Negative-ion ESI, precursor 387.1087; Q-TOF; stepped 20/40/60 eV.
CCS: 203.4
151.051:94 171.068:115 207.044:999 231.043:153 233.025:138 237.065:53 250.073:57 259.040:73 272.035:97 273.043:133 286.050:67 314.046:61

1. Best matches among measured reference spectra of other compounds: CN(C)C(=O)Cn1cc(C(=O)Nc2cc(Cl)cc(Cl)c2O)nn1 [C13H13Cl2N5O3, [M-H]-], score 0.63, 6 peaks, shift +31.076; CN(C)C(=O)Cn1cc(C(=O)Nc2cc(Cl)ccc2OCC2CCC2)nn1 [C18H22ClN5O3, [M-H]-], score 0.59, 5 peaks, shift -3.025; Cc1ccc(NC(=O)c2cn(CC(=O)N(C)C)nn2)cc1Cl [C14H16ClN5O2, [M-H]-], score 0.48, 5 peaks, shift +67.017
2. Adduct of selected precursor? [M-H]-
3. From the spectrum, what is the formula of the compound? C16H17ClN8O2
4. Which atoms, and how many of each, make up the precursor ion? C16H16ClN8O2-
5. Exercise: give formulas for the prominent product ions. 286.050 C13H9ClN5O-, 272.035 C12H7ClN5O-, 233.025 C10H6ClN4O-, 207.044 C9H8ClN4-, 171.068 C9H7N4-
6. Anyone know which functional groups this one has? amide, benzene ring, aryl chloride
7. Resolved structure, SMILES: Cc1nc(-c2ccc(NC(=O)c3cn(CC(=O)N(C)C)nn3)cc2Cl)n[nH]1
